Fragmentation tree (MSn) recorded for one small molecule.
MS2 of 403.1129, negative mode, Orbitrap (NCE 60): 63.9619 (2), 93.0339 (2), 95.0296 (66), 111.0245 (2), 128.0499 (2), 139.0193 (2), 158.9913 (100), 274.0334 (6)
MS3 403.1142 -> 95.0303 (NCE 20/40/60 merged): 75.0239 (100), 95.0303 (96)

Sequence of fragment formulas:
C20H20FN2O4S- -(C14H16N2O4S)-> C6H4F-
ADDUCT: [M-H]-
FORMULA: C20H21FN2O4S
SMILES: COCCCNC(=O)Cn1cc(S(=O)(=O)c2ccc(F)cc2)c2ccccc21
